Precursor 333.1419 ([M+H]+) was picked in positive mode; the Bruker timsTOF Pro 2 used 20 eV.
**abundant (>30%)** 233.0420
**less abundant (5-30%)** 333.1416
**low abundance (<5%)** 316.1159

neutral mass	332.1336
precursor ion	C18H19F2N2O2+
fragments	316.1159 C18H16F2NO2+; 233.0420 C13H7F2O2+
neutral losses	H3N (ammonia) to 316.1159
formula	C18H18F2N2O2
rdbe	10
groups	amide, primary amine, benzene ring, piperidine, aryl fluoride
smiles	c1cc(C(=O)N2CCC(N)CC2)ccc1Oc1ccc(F)cc1F
